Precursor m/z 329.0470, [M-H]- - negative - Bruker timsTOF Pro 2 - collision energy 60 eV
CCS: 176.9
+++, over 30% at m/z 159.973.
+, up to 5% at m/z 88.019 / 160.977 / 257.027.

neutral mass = 330.0538
formula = C14H16Cl2N2O3
fragments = 257.027 C11H11Cl2N2O-, 159.973 C6H4Cl2N-
rdbe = 7
groups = carboxylic acid; amide; tertiary amine; benzene ring; pyrrolidine; aryl chloride
smiles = O=C(O)CCN1CCCC1C(=O)Nc1cc(Cl)cc(Cl)c1
